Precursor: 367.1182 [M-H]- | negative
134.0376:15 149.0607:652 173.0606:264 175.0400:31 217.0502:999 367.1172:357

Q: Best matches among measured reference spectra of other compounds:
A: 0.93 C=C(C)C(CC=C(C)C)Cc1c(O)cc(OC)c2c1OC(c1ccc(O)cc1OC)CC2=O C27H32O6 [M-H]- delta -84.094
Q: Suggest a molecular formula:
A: C21H20O6
Q: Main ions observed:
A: 217.0502 C12H9O4-; 175.0400 C10H7O3-; 173.0606 C11H9O2-; 149.0607 C9H9O2-
Q: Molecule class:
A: Linear diarylheptanoids
Q: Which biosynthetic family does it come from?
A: Shikimates and Phenylpropanoids / Diarylheptanoids / Linear diarylheptanoids
Q: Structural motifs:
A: ketone; phenol; methoxy; benzene ring
Q: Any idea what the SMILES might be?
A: COc1cc(C=CC(=O)CC(=O)C=Cc2ccc(O)c(OC)c2)ccc1O
Q: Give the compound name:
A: curcumin
Q: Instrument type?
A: Orbitrap ID-X
Q: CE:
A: NCE 15
